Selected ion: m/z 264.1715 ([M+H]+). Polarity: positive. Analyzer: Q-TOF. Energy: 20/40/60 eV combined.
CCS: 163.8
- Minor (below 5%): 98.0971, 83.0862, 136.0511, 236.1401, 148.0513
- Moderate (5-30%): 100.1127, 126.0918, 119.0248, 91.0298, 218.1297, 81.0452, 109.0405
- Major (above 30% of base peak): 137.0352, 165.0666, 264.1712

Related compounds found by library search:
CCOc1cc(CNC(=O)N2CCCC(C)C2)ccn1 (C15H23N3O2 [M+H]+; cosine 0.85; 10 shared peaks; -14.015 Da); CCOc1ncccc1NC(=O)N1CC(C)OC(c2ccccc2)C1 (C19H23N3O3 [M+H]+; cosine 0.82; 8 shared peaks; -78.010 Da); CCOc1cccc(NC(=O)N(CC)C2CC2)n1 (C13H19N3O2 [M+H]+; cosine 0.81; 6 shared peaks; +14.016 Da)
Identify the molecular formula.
C14H21N3O2
MS2 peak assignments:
165.0666 C8H9N2O2+, 137.0352 C6H5N2O2+, 126.0918 C7H12NO+, 119.0248 C6H3N2O+, 100.1127 C6H14N+
Structure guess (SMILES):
CCOc1ncccc1NC(=O)N1CCCCCC1
Library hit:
N-(2-ethoxypyridin-3-yl)azepane-1-carboxamide
